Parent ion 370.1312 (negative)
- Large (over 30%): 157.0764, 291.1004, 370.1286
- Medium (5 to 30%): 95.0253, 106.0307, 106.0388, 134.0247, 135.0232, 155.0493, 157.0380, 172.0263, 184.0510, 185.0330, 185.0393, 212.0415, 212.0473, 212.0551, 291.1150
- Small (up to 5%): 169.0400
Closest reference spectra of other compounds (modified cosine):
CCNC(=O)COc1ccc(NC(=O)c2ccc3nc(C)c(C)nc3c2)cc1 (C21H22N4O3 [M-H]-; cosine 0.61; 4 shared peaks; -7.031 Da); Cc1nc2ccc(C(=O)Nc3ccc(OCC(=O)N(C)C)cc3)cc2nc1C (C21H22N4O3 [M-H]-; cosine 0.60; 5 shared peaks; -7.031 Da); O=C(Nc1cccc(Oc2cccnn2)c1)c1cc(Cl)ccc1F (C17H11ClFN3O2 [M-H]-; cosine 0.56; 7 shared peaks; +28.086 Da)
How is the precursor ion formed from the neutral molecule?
[M-H]-
What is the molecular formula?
C21H17N5O2
Best-matching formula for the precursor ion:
C21H16N5O2-
Translate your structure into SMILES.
Cc1nc2ccc(C(=O)Nc3ccc(Oc4cnccn4)cc3)cc2nc1C
Which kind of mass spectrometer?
Bruker timsTOF Pro 2
CE:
40 eV
CCS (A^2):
201.6
